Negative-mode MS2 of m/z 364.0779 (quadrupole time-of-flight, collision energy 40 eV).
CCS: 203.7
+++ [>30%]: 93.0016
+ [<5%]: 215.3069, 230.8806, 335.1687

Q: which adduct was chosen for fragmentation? [M-H]-. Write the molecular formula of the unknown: C18H20ClNO3S. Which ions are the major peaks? 93.0016 C2H5O2S-. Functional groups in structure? amide; sulfone; benzene ring; aryl chloride. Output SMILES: O=C(CS(=O)(=O)CCCc1ccccc1)NCc1ccc(Cl)cc1.
